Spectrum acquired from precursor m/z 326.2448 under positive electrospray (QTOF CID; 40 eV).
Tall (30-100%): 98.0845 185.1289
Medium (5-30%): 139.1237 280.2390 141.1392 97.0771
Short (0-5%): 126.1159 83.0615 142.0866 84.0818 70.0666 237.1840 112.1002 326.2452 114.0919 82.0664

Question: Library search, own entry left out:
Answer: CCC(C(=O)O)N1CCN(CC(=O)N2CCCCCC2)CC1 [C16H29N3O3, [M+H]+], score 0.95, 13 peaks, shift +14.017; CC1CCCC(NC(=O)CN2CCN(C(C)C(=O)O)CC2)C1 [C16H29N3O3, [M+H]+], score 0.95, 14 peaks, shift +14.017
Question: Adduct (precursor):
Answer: [M+H]+
Question: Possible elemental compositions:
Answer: C14H32FN3O4 (-0.5 ppm), C17H31N3O3 (+3.0 ppm), C17H34ClF2N (+8.4 ppm); 12 CHNOPSFCl formulas within 10 ppm
Question: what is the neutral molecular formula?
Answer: C17H31N3O3
Question: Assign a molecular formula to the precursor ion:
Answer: C17H32N3O3+
Question: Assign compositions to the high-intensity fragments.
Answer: 280.2390 C16H30N3O+; 185.1289 C9H17N2O2+; 141.1392 C8H17N2+; 139.1237 C8H15N2+; 126.1159 C7H14N2+; 98.0845 C5H10N2+; 97.0771 C5H9N2+
Question: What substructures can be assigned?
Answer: carboxylic acid; amide; tertiary amine; piperazine
Question: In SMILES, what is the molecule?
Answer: CCC(C(=O)O)N1CCN(CC(=O)NC2CCCC(C)C2)CC1
